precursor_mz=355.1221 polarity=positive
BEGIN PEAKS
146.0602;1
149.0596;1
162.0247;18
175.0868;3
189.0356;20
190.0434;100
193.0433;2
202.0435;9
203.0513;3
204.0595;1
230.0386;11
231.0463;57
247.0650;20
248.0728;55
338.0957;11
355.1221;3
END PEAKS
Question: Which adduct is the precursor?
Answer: [M+H]+
Question: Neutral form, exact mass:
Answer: 354.1150
Question: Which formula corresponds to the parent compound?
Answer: C18H18N4O2S
Question: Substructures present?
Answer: amide, thioether, benzene ring
Question: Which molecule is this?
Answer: A2ti-2
Question: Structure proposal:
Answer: Cc1ccccc1OCc1nnc(SCC(N)=O)n1-c1ccccc1
Question: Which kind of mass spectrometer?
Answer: Orbitrap ID-X
Question: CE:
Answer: NCE 30
